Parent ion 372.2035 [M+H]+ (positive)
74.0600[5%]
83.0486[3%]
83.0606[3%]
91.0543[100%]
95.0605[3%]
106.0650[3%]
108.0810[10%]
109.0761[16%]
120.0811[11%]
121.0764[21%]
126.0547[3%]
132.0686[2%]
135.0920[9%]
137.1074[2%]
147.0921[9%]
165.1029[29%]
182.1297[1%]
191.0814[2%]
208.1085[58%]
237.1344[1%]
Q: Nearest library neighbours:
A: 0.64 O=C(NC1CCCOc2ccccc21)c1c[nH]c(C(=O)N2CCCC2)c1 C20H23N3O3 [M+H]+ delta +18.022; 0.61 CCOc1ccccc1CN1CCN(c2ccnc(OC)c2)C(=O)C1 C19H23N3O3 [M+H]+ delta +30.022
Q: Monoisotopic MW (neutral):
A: 371.1957
Q: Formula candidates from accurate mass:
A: C19H25N5O3 (+1.3 ppm), C9H23F6N9 (-5.0 ppm), C14H23F2N9O (-8.5 ppm), C17H35Cl2NO3 (-8.6 ppm), C19H30FNO3S (+8.6 ppm); 50 CHNOPSFCl formulas within 10 ppm
Q: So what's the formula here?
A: C19H25N5O3
Q: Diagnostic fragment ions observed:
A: 91.0543 = benzyl/tropylium
Q: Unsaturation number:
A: 10
Q: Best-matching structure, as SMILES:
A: Cn1nccc1C1CC(NC(=O)NCC(=O)NCc2ccccc2)CCO1
Q: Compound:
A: N-benzyl-2-({[2-(1-methyl-1H-pyrazol-5-yl)oxan-4-yl]carbamoyl}amino)acetamide
Q: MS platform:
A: Bruker timsTOF Pro 2
Q: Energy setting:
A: 40 eV
Q: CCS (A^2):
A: 181.0
